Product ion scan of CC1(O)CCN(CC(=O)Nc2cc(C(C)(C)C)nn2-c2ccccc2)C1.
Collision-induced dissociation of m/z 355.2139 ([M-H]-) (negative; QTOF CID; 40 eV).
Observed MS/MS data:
abundant, above 30% of base peak	214.135 [C13H16N3-]
less abundant, 5-30%	285.173 [C16H21N4O-], 327.182 [C18H23N4O2-], 355.214 [C20H27N4O2-]
low abundance, below 5%	164.082 [C8H10N3O-]
